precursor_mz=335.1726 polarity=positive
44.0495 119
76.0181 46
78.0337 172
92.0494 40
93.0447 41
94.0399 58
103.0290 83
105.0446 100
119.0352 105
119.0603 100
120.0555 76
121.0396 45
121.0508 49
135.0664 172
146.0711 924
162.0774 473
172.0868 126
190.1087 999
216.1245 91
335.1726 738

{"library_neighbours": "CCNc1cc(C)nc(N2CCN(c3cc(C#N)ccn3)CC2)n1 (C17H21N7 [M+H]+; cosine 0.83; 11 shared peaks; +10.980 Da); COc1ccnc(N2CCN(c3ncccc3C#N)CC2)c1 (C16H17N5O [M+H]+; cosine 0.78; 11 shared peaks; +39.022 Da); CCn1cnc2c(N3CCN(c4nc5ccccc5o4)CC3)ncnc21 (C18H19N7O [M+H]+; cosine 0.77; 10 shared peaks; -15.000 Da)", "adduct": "[M+H]+", "formula": "C17H18N8", "groups": "nitrile, pyridine, piperazine, imidazole, pyrimidine", "smiles": "CCn1cnc2c(N3CCN(c4ncccc4C#N)CC3)ncnc21", "instrument": "Orbitrap ID-X, MSn scans merged into one pseudo-MS2", "collision_energy": "merged NCE 20/40/45/60"}
